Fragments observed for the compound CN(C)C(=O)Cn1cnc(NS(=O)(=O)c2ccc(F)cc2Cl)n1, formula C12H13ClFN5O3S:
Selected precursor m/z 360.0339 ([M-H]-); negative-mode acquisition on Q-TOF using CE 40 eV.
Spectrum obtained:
strong (>30%): 239.005
medium (5-30%): 272.967 232.960 210.011 192.953 174.034 128.991
weak (<5%): 360.033 223.992
